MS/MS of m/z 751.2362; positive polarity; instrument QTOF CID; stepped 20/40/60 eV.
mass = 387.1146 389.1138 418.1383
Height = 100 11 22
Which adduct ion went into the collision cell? [2M+Na]+
Uncharged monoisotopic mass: 364.1245
Suggest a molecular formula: C21H20N2O2S
How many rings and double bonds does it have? 13
